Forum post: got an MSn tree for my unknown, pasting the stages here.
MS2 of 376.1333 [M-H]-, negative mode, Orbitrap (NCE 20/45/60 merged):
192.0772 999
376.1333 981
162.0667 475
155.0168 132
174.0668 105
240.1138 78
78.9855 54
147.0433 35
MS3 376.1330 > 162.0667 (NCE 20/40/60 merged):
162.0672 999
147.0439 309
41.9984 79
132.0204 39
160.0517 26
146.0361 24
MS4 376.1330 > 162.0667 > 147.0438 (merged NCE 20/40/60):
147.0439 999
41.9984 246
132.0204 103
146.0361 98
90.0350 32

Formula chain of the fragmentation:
C18H22N3O4S- -(C10H14O3S)-> C8H8N3O- -(CH3)-> C7H5N3O-
Neutral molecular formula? C18H23N3O4S. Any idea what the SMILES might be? CCc1ccc(S(C)(=O)=O)cc1C(=O)Nc1cc(C2CCOCC2)[nH]n1.
